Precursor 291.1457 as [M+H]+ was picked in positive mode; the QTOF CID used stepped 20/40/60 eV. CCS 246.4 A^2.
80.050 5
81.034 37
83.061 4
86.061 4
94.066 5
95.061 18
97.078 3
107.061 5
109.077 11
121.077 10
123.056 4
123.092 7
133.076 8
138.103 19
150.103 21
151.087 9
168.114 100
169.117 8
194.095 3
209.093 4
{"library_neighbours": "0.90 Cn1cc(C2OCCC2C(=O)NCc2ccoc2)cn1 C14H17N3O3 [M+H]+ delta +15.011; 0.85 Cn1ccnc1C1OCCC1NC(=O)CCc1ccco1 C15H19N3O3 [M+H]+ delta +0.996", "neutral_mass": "290.1379", "candidate_formulas": "C9H21F3N4OS (-1.4 ppm), C14H18N4O3 (+1.8 ppm), C12H23N2O4P (-3.9 ppm); 18 CHNOPSFCl formulas within 10 ppm", "formula": "C14H18N4O3", "smiles": "O=C(NCc1ccco1)NC1CCOC1c1cnn(C)c1"}
